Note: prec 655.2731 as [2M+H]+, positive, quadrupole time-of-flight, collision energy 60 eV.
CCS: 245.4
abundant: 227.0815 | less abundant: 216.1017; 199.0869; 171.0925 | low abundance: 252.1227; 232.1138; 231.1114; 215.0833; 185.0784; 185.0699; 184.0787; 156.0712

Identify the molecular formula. C16H17N5O3. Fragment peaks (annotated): 227.0815 C13H11N2O2+; 199.0869 C12H11N2O+; 171.0925 C11H11N2+. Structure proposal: c1ccc2c(NC(=O)C(C)n3cncn3)c(C(=O)OC)n(C)c2c1. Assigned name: methyl 1-methyl-3-[2-(1H-1,2,4-triazol-1-yl)propanamido]-1H-indole-2-carboxylate.
